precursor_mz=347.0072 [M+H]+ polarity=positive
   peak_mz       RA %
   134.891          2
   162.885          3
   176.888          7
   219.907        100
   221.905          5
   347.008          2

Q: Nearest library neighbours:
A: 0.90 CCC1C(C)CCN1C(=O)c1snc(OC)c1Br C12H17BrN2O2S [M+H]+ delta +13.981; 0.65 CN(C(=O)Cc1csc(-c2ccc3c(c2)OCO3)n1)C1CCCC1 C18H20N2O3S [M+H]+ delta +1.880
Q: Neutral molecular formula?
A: C12H15BrN2O3S
Q: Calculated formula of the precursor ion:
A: C12H16BrN2O3S+
Q: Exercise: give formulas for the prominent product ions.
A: 219.907 C5H3BrNO2S+, 176.888 C3BrNOS+
Q: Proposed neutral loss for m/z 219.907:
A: C7H13NO
Q: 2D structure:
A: COc1nsc(C(=O)N2CCCC3COCC32)c1Br
Q: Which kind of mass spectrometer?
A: Bruker timsTOF Pro 2
Q: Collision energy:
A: 40 eV
Q: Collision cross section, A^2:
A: 164.2
